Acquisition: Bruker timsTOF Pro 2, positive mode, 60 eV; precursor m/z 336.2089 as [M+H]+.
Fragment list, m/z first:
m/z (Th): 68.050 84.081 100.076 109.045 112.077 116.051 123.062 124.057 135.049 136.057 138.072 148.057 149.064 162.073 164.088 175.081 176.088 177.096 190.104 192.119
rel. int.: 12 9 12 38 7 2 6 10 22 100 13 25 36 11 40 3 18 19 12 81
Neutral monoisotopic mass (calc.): 335.2009. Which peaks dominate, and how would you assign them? 192.119 C12H15FN+; 164.088 C10H11FN+; 149.064 C9H8FN+; 136.057 C8H7FN+; 109.045 C7H6F+. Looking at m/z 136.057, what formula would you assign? C8H7FN+. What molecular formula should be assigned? C18H26FN3O2. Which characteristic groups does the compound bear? amide, methoxy, secondary amine, aniline nitrogen, benzene ring, piperidine, pyrrolidine. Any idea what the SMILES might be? COC1CNC(C(=O)NC2CCCN(c3ccc(F)cc3C)C2)C1.
